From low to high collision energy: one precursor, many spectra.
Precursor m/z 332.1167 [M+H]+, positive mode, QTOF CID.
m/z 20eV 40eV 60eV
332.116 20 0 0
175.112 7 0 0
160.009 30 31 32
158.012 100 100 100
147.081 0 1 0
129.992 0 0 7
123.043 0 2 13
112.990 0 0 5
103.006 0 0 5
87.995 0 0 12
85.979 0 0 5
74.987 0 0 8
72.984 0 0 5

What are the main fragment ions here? 158.012 C5H5ClN3O+
Formula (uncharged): C17H18ClN3O2
Write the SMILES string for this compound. c1(=O)[nH]ncc(N2CC=C(c3ccc(OCC)cc3)CC2)c1Cl
